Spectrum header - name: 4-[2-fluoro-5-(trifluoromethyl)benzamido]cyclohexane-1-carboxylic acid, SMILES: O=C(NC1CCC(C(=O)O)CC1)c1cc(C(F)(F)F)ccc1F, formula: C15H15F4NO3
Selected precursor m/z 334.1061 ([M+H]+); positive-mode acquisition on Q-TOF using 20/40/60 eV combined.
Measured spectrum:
m/z	相対強度
81.0707	4
163.0175	24
191.0123	100
208.0388	7
316.0962	25
334.1067	3
CCS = 170.1
